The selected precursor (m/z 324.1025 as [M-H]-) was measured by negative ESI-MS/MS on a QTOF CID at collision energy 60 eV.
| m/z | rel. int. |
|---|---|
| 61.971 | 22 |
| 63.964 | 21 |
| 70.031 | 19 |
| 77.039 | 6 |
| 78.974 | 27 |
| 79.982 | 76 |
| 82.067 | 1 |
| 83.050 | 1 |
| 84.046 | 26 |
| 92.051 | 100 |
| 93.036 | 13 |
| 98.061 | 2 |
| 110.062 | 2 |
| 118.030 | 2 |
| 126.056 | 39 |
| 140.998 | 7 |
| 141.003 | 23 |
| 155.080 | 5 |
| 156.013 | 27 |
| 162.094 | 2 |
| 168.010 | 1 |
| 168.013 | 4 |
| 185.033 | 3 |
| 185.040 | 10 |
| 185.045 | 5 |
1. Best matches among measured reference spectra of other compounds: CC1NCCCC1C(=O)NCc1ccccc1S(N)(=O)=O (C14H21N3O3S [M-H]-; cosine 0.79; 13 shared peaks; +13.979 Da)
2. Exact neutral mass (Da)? 325.1096
3. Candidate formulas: C14H19N3O4S (+0.5 ppm), C13H21ClFNO5 (+1.7 ppm), C11H17F2N3O6 (+3.8 ppm), C15H20NO5P (+5.7 ppm); 58 CHNOPSFCl formulas within 10 ppm
4. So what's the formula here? C14H19N3O4S
5. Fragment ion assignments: 156.013 C6H6NO2S-; 126.056 C6H8NO2-; 92.051 C6H6N-; 79.982 H2NO2S-; 78.974 HNO2S-
6. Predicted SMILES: CC1(C(=O)NCc2ccccc2S(N)(=O)=O)CCC(=O)NC1
